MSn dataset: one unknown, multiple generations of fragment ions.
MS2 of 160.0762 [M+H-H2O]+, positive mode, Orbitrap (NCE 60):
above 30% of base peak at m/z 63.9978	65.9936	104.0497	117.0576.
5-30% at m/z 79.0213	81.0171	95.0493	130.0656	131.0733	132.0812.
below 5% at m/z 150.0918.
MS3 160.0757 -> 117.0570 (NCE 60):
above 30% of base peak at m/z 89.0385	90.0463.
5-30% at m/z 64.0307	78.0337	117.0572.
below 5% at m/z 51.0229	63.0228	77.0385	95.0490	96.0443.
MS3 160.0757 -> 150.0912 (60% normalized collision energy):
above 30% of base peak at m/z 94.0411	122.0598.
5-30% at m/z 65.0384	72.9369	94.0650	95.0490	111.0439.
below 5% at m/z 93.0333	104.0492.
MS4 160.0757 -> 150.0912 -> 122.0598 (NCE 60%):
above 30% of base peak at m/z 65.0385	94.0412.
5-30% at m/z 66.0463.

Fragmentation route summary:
C10H10NO+ -(C2H3O)-> C8H7N+
1. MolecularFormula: C10H11NO2
2. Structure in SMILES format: c1cc2c(cc1C(=O)O)CCCN2
